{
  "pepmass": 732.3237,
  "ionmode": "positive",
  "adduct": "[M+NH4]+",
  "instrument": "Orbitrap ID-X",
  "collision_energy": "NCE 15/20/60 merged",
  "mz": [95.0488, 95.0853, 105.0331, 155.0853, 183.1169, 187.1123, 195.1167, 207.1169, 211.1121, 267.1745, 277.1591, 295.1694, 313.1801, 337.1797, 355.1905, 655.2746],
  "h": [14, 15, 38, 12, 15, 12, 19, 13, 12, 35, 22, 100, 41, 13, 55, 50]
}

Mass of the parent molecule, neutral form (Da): 714.2888. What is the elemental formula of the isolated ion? C37H50NO14+. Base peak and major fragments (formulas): 655.2746 C35H43O12+; 105.0331 C7H5O+; 95.0853 C7H11+. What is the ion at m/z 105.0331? C7H5O+. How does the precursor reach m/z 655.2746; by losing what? C2H7NO2. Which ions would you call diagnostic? 105.0331 = benzoyl. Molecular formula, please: C37H46O14. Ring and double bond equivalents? 15. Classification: Carboxylic acids and derivatives / Hexacarboxylic acids and derivatives. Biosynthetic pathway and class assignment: Terpenoids / Diterpenoids / Segetane diterpenoids. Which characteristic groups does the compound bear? ester; ketone; alcohol; benzene ring. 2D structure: CC(=O)OCC(=O)OC1C2C(OC(=O)c3ccccc3)C(C)CC2(O)C(OC(C)=O)C2(C)C3CC(C)(C)C(=O)C3CC1(OC(C)=O)C2OC(C)=O. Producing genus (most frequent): Euphorbia.
